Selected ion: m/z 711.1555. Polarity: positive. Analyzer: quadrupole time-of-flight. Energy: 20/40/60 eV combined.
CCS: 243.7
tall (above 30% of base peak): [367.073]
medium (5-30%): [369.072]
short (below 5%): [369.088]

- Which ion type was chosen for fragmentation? [2M+Na]+
- Monoisotopic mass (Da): 344.0831
- Proposed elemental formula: C17H16N2O4S
